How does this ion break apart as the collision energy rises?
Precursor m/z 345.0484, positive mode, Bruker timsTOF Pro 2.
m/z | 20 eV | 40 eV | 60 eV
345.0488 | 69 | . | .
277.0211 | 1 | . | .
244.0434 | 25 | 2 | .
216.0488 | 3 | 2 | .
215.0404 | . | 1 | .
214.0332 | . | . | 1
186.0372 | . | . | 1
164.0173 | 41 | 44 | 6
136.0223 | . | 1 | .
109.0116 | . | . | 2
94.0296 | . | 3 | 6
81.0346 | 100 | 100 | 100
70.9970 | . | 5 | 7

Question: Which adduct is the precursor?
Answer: [M+H]+
Question: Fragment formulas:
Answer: 164.0173 C8H6NOS+; 81.0346 C5H5O+
Question: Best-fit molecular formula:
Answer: C15H12N4O2S2
Question: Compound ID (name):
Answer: 4-[(furan-2-yl)methyl]-3-({[2-(furan-3-yl)-1,3-thiazol-4-yl]methyl}sulfanyl)-4H-1,2,4-triazole
Question: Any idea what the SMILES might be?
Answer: c1coc(Cn2cnnc2SCc2csc(-c3ccoc3)n2)c1
